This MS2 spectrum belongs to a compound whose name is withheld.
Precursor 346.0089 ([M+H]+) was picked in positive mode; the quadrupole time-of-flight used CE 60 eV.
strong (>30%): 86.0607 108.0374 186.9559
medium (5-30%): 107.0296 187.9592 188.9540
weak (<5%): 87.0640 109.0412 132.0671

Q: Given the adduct [M+H]+, what is the neutral mass? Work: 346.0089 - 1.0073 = 345.0016 Da.
The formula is C13H13BrFNO4 (+1.2 ppm, RDBE 7).
The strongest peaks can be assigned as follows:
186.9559 C7H5BrF+, loss of C6H9NO4
108.0374 C7H5F+, loss of C6H9BrNO4
107.0296 C7H4F+, loss of C6H10BrNO4
86.0607 C4H8NO+, loss of C9H6BrFO3
The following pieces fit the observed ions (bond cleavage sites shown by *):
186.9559 *Cc1ccc(F)c(Br)c1
108.0374 *Cc1ccc(F)c(*)c1
107.0296 *Cc1ccc(F)c(*)c1
86.0607 *C1COCCN1*
Result: 4-[2-(3-bromo-4-fluorophenyl)acetyl]morpholine-3-carboxylic acid | C13H13BrFNO4 | O=C(O)C1COCCN1C(=O)Cc1ccc(F)c(Br)c1
